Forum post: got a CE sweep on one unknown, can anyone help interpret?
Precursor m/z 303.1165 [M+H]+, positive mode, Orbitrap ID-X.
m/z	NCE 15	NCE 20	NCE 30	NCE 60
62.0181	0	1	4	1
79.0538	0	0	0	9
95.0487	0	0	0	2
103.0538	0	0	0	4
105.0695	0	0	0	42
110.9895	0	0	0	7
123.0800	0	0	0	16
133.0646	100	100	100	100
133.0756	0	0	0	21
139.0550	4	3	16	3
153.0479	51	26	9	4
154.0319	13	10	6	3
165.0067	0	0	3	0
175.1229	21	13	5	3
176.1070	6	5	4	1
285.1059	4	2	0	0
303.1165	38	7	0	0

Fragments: 175.1229 C11H15N2+, 154.0319 C7H8NOS+, 153.0479 C7H9N2S+, 133.0646 C9H9O+, 105.0695 C8H9+
Formula: C16H18N2O2S
Smiles: Cc1ccc(C(=O)NCCNC(=O)c2cccs2)cc1C
Name: N-(2-{[(3,4-dimethylphenyl)carbonyl]amino}ethyl)thiophene-2-carboxamide
